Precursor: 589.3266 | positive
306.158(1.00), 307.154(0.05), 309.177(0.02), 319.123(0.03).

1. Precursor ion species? [2M+Na]+
2. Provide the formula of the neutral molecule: C17H21N3O
3. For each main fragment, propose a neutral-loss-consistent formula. 306.158 C17H21N3NaO+
4. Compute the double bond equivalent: 9
5. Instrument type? Bruker timsTOF Pro 2
6. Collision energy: 20 eV
7. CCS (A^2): 248.5
